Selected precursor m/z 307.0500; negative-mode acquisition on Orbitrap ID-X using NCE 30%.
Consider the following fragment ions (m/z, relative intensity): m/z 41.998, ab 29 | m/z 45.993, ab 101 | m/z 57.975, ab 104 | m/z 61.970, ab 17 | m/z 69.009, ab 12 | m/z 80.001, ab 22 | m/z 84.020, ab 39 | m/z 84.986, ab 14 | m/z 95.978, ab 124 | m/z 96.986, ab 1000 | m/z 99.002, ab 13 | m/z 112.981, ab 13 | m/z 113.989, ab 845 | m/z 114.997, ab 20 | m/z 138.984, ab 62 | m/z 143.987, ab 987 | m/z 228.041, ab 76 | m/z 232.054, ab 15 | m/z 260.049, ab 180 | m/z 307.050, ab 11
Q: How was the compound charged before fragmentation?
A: [M-H]-
Q: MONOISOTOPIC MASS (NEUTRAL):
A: 308.0579
Q: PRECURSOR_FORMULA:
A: C12H11N4O4S-
Q: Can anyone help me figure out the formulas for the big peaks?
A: 260.049 C12H10N3O2S-, 143.987 C3H2N3O2S-, 113.989 C3H2N2OS-, 96.986 C3HN2S-, 95.978 C3N2S-
Q: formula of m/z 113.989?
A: C3H2N2OS-
Q: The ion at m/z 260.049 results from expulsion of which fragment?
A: HNO2
Q: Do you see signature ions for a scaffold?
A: 41.998 = cyanate
Q: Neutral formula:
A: C12H12N4O4S
Q: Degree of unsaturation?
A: 9
Q: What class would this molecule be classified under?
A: Thiazoles
Q: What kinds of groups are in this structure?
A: methoxy; nitro; urea; benzene ring; thiazole
Q: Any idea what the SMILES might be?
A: O=C(NCc1ccc(OC)cc1)Nc1ncc([N+](=O)[O-])s1
Q: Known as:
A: AR-A014418
